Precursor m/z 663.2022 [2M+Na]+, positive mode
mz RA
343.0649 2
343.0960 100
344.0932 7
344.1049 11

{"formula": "C18H13FN4O", "instrument": "Bruker timsTOF Pro 2", "collision_energy": "20/40 eV combined", "ccs": "254.5"}
